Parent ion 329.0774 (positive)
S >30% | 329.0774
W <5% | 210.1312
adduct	[M+H]+
formula	C17H16N2OS2
rdbe	11
smiles	CCSc1cccc(C(=O)Nc2ccc3nc(C)sc3c2)c1
instrument	Orbitrap ID-X
collision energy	NCE 20
